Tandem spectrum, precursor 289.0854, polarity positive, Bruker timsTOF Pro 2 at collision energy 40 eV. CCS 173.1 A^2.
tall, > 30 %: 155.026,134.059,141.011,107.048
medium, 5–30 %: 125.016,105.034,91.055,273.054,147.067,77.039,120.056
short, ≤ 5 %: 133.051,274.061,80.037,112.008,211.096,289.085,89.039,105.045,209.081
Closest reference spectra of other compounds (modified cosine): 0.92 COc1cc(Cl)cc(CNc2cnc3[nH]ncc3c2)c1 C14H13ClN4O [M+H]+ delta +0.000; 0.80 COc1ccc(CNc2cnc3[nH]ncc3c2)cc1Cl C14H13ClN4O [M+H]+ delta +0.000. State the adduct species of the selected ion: [M+H]+. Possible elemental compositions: C14H13ClN4O (+1.2 ppm), C8H14F2N2O7 (+4.2 ppm), C7H9F5N6O (+8.1 ppm); 53 CHNOPSFCl formulas within 10 ppm. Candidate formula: C14H13ClN4O. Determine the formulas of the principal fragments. 273.054 C13H10ClN4O+; 155.026 C8H8ClO+; 141.011 C7H6ClO+; 134.059 C8H8NO+; 125.016 C7H6Cl+; 107.048 C7H7O+; 105.034 C7H5O+; 91.055 C7H7+. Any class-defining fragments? 125.016 = chlorobenzyl; 91.055 = benzyl/tropylium; 77.039 = phenyl. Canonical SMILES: COc1cc(CNc2cnc3[nH]ncc3c2)ccc1Cl.
